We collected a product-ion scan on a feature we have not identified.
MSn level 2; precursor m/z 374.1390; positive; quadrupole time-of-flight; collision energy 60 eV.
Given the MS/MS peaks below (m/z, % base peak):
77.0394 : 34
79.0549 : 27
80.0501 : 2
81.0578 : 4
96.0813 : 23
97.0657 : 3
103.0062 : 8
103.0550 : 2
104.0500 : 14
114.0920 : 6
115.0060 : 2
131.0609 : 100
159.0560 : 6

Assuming [M+H]+, subtracting the adduct gives 374.1390 - 1.0073 = 373.1317 Da for the neutral.
How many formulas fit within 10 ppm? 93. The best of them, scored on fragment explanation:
C16H19N7O2S -1.0 ppm, 100%
C13H17F2N7O4 +1.9 ppm, 100%
C15H23N3O6S +2.6 ppm, 100%
C18H20ClN5O2 +3.1 ppm, 100%
Same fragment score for C18H20ClN5O2 and C16H19N7O2S; reported formula C18H20ClN5O2 (error +3.1 ppm, RDBE 11).
Annotated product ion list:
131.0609 C8H7N2+, loss of C10H14ClN3O2
114.0920 C6H12NO+, loss of C12H9ClN4O
104.0500 C7H6N+, loss of C11H15ClN4O2
103.0062 C3H4ClN2+, loss of C15H17N3O2
96.0813 C6H10N+, loss of C12H11ClN4O2
79.0549 C6H7+, loss of C12H14ClN5O2
77.0394 C6H5+, loss of C12H16ClN5O2; phenyl
Here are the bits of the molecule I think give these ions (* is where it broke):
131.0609 *Cc1n[nH]c2ccccc12
114.0920 *CC1CC(O)C(N*)C1
103.0062 *n1cc(Cl)cn1
Assigned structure O=C(Cc1n[nH]c2ccccc12)NC1CC(Cn2cc(Cl)cn2)CC1O; molecular formula C18H20ClN5O2.
